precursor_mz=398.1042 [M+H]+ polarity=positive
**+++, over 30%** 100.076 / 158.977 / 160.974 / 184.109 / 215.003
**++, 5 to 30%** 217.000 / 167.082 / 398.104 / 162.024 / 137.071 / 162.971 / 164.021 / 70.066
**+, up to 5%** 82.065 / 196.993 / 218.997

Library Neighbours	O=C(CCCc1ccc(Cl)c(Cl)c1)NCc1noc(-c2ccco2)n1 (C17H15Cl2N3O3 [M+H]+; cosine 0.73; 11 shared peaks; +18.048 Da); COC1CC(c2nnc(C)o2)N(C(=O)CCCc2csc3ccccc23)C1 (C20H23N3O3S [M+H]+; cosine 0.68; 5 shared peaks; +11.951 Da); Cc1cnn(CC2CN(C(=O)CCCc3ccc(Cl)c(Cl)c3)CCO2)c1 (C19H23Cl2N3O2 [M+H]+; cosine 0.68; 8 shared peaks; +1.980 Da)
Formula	C18H21Cl2N3O3
Groups	amide, benzene ring, aryl chloride
Smiles	Cc1noc(C2(NC(=O)CCCc3ccc(Cl)c(Cl)c3)CCOCC2)n1
Name	4-(3,4-dichlorophenyl)-N-[4-(3-methyl-1,2,4-oxadiazol-5-yl)oxan-4-yl]butanamide
Instrument	Bruker timsTOF Pro 2
Collision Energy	20/40/60 eV combined
Ccs	178.7
